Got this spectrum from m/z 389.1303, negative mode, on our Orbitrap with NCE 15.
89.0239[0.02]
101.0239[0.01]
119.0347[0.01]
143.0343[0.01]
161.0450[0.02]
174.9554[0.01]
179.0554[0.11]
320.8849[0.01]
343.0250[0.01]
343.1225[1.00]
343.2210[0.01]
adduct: [M+HCOO]-
formula: C12H24O11
class: Fatty Acyls / Fatty acyl glycosides
np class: Carbohydrates > Saccharides > Disaccharides
smiles: OCC(O)C(O)C(OC1OC(CO)C(O)C(O)C1O)C(O)CO
reported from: Helianthus annuus
